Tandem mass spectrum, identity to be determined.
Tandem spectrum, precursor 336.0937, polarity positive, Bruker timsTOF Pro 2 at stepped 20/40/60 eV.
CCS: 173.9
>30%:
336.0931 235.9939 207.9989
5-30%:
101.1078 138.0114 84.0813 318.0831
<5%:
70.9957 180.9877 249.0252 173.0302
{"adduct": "[M+H]+", "formula": "C16H18ClN3OS", "smiles": "NCC1CCN(C(=O)Cc2csc(-c3ccccc3Cl)n2)C1"}
